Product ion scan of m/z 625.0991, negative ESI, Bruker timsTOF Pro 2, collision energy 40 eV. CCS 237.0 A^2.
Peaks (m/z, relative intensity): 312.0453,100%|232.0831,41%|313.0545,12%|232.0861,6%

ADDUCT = [2M-H]-
FORMULA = C14H16ClNO3S
